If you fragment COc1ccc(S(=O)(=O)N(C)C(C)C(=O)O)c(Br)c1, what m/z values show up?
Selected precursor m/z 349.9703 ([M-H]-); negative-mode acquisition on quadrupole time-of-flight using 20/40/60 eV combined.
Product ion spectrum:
78.919 100 Br-
142.880 11
248.922 41 C7H6BrO3S-
277.950 23 C8H9BrNO3S-
349.968 5 C11H13BrNO5S-
CCS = 167.8
